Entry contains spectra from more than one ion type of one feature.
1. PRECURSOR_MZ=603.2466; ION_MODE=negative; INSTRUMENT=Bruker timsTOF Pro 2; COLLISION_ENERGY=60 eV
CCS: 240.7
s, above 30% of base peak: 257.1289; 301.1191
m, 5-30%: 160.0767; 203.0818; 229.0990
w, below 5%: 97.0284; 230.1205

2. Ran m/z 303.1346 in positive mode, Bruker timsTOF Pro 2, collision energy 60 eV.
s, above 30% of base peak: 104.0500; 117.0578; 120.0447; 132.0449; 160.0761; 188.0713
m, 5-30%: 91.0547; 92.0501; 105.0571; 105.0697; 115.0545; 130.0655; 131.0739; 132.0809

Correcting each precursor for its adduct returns 302.1269 from 603.2466 as [2M-H]-, 302.1273 from 303.1346 as [M+H]+.
{"formula": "C16H18N2O4", "fragments": "from the [2M-H]- precursor, 301.1191 C16H17N2O4-, 257.1289 C15H17N2O2-, 229.0990 C13H13N2O2-, 203.0818 C11H11N2O2-, 160.0767 C10H10NO-", "name": "(1s,3s)-3-[4-(2-oxopyrrolidin-1-yl)benzamido]cyclobutane-1-carboxylic acid", "smiles": "O=C(NC1CC(C(=O)O)C1)c1ccc(N2CCCC2=O)cc1"}
